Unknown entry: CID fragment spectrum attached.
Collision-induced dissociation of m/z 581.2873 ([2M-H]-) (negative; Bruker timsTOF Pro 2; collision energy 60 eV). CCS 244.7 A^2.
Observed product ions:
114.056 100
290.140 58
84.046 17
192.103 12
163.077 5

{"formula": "C16H21NO4", "smiles": "Cc1cccc(CC(CNC(=O)C2CCOC2)C(=O)O)c1"}
